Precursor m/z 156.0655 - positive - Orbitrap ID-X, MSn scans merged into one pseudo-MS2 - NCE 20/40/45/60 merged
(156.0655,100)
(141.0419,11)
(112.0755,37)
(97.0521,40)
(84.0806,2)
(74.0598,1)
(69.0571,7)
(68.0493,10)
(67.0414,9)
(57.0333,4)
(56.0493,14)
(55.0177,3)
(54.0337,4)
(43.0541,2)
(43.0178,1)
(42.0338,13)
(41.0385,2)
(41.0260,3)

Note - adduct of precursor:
[M+H]+
Formula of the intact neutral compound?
C7H9NO3
Annotated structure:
n1c(CC)oc(C(=O)O)c1C
